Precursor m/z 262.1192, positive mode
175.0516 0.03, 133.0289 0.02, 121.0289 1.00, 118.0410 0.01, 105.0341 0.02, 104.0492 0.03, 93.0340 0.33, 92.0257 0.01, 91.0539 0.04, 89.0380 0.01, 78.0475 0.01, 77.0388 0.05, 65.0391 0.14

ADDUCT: [M+H]+
FORMULA: C13H15N3O3
SMILES: CCCNC(=O)COc1ccccc1-c1nnco1
INSTRUMENT: Bruker timsTOF Pro 2
COLLISION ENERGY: 60 eV
CCS: 156.3
